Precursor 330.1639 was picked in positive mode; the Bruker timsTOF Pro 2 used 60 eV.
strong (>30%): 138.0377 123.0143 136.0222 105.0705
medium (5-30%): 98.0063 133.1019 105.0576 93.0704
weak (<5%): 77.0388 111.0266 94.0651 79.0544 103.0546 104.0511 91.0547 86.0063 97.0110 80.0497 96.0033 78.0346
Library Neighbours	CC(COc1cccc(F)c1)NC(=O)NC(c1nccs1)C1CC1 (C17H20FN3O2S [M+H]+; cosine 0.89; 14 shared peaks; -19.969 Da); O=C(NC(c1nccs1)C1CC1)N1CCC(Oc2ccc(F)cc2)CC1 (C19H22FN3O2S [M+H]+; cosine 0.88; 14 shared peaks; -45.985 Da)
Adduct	[M+H]+
Candidate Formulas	C18H23N3OS (+1.3 ppm), C10H19N9O4 (+1.9 ppm), C11H20FN9S (+6.0 ppm), C20H21F2NO (-7.6 ppm), C11H28N3O4PS (+8.5 ppm); 40 CHNOPSFCl formulas within 10 ppm
Formula	C18H23N3OS
Diagnostic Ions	77.0388 = phenyl
Smiles	Cc1cccc(C(C)(C)NC(=O)NC(c2nccs2)C2CC2)c1
